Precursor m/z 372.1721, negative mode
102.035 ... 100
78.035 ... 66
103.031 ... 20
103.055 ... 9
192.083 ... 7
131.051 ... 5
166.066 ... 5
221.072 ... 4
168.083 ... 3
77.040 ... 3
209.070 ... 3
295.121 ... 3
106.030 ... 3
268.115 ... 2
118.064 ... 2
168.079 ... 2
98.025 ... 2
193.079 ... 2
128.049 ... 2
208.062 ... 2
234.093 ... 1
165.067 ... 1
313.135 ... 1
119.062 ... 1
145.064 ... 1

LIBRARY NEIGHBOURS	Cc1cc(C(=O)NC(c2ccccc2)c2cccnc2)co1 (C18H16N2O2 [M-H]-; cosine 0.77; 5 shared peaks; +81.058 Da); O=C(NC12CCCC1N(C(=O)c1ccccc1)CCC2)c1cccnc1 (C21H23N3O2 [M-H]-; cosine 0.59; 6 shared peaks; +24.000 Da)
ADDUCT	[M-H]-
FORMULA	C23H23N3O2
SMILES	CC(=O)NC(Cc1ccccc1)C(=O)NC(c1ccccc1)c1cccnc1
INSTRUMENT	Bruker timsTOF Pro 2
COLLISION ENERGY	60 eV
CCS	190.9
